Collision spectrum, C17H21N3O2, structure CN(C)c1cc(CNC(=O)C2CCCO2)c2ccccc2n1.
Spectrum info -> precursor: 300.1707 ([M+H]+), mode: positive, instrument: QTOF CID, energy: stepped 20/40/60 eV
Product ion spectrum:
# weak (0-5%)
130.0664 [C9H8N+] / 142.0661 [C10H8N+] / 143.0732 [C10H9N+] / 144.0815 [C10H10N+] / 170.0841 [C11H10N2+] / 171.0921 [C11H11N2+] / 173.1083 [C11H13N2+] / 212.1193 [C13H14N3+] / 228.1140 [C13H14N3O+]
# medium (5-30%)
156.0779 / 157.0857 / 185.1066 [C12H13N2+] / 186.1143 [C12H14N2+] / 200.1192 [C12H14N3+] / 201.1263
# strong (30-100%)
300.1727 [C17H22N3O2+]
Collision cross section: 174.9
